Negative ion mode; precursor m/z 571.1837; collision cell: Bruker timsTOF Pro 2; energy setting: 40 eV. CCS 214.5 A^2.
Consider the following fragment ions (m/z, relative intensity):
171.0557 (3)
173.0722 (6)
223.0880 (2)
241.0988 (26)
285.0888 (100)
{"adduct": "[2M-H]-", "formula": "C15H14N2O4", "groups": "carboxylic acid, amide, benzene ring, pyridine", "name": "2-{[(2-oxo-1,2-dihydroquinolin-4-yl)methyl]carbamoyl}cyclopropane-1-carboxylic acid", "smiles": "O=C(O)C1CC1C(=O)NCc1cc(=O)[nH]c2ccccc12"}
